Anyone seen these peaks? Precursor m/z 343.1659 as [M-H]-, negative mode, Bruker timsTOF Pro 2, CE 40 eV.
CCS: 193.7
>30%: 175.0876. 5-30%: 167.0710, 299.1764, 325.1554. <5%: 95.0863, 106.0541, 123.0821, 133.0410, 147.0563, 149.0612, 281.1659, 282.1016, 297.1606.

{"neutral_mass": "344.1736", "formula": "C19H24N2O4", "neutral_losses": "H2O (water) to 325.1554, CO2 (carbon dioxide) to 299.1764", "smiles": "c1(N2CCCC2=O)ccc(NC(=O)CC2(C(=O)O)CCCCC2)cc1"}
